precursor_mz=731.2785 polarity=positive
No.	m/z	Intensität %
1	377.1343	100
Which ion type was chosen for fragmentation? [2M+Na]+
exact_mass_neutral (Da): 354.1440
Determine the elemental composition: C17H18N6O3
Precursor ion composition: C34H36N12NaO6+
Peak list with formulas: 377.1343 C17H18N6NaO3+
MS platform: Bruker timsTOF Pro 2
CE: 20 eV
Collision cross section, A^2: 260.6
